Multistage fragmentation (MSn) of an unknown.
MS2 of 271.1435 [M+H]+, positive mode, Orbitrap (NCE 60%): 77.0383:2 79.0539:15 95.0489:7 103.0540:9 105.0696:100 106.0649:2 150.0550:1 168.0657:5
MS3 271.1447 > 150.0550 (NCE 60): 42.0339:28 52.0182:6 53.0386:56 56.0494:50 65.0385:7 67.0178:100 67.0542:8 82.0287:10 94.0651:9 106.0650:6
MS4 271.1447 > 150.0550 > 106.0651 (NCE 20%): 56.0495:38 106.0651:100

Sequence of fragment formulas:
C16H19N2O2+ -(C8H11N)-> C8H8NO2+ -(CO2)-> C7H8N+
Candidate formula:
C16H18N2O2
Propose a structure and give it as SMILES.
Cc1ccccc1CNC(=O)c1cn(C)c(C)cc1=O
